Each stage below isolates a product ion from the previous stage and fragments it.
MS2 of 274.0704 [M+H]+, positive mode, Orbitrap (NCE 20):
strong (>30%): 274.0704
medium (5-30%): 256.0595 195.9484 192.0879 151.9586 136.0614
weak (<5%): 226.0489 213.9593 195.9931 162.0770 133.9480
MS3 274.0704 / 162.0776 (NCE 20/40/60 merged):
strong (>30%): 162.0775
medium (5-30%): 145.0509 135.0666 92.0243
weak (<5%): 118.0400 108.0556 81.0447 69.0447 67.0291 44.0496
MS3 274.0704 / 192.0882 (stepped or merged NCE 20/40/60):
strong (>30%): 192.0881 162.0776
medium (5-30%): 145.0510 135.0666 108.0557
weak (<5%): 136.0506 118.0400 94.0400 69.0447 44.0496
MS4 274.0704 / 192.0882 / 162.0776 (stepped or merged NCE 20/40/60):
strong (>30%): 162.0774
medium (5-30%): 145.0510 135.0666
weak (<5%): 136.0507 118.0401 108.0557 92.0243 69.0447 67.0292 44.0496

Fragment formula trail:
C8H13N5O4P+, minus CH5O4P gives C7H8N5+
C8H13N5O4P+, minus H3O3P gives C8H10N5O+, minus CH2O gives C7H8N5+
Formula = C8H12N5O4P
Class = Purines and purine derivatives
Name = Adefovir
Smiles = Nc1ncnc2c1ncn2CCOCP(=O)(O)O
